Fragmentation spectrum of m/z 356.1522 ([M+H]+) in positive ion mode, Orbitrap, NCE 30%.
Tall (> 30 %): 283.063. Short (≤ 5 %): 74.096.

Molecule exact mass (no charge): 355.1451
Possible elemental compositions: C15H27F2NO2S2 (-0.6 ppm), C20H22ClN3O (-0.6 ppm), C12H24Cl2FN7 (-1.4 ppm); 28 CHNOPSFCl formulas within 5 ppm
What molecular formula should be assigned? C20H22ClN3O
Neutral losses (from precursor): C4H11N (diethylamine) to 283.063
Assigned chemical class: Organoheterocyclic compounds > Quinolines and derivatives > Aminoquinolines and derivatives
Give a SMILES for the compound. CCN(CC)Cc1cc(Nc2ccnc3cc(Cl)ccc23)ccc1O
Compound: amodiaquine
